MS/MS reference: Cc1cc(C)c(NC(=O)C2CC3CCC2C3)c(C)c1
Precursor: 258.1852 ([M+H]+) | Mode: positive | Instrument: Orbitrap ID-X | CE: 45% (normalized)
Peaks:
faint [up to 5%]	67.054	123.080
moderate [5 to 30%]	119.085	121.088	258.186
intense [over 30%]	95.085	136.112
